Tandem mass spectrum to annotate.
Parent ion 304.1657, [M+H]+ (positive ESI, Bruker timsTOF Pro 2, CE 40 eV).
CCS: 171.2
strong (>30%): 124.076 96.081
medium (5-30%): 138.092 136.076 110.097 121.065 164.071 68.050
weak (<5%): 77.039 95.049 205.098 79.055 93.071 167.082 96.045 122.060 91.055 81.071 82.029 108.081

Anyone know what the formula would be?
C16H21N3O3
Assigned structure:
C1C(=O)N(C2CC2)CC1NC(=O)N1CCCc2occc2C1
